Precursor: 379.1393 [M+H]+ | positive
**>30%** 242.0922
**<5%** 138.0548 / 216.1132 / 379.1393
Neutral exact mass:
378.1328
Molecular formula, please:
C20H18N4O4
In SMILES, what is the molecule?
O=C(Nc1ccc2c(c1)OCO2)Nc1ccc2nc3n(c(=O)c2c1)CCCC3
Proposed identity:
3-(2H-1,3-BENZODIOXOL-5-YL)-1-{11-OXO-6H,7H,8H,9H,11H-PYRIDO[2,1-B]QUINAZOLIN-2-YL}UREA
MS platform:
Orbitrap ID-X
Energy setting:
NCE 45%
